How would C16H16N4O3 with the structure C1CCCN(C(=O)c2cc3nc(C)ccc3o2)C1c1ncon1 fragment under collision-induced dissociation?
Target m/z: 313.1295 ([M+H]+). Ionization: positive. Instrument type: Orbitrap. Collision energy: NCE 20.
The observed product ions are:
mz,intensity,formula
160.0391,18,C9H6NO2+
243.1127,11,C14H15N2O2+
313.1293,100,C16H17N4O3+
